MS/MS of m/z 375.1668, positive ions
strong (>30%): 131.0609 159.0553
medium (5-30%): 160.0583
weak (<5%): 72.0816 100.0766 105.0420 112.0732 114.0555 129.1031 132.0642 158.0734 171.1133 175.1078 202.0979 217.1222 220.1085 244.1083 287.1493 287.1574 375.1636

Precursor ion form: [M+H]+. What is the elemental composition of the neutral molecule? C18H22N4O5. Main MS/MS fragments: 202.0979 C11H12N3O+, 159.0553 C9H7N2O+, 131.0609 C8H7N2+. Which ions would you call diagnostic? 100.0766 = methylene-morpholinium. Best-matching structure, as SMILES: C1(CN(CC(=O)O)C(C)=O)CN(C(=O)Cc2cn3ccccc3n2)CCO1. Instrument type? Bruker timsTOF Pro 2. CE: 40 eV. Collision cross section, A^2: 184.7.
